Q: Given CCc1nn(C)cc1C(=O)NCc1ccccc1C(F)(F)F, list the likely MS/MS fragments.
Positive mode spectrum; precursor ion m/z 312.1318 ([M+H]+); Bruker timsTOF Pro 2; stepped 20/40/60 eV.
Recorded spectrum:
82.0289	9
83.0606	9	C4H7N2+
109.0452	42	C7H6F+
111.0921	17	C6H11N2+
136.0561	6	C8H7FN+
137.0715	82	C7H9N2O+
159.0424	83	C8H6F3+
292.1262	11	C15H16F2N3O+
312.1326	100	C15H17F3N3O+
CCS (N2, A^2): 172.3
